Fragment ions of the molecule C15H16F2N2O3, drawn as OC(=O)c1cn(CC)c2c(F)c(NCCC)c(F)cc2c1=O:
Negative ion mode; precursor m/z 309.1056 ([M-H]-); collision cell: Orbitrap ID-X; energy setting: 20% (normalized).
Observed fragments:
30-100%	245.1084; 309.1046
5-30%	217.0772; 265.1147; 289.0983
0-5%	196.0634
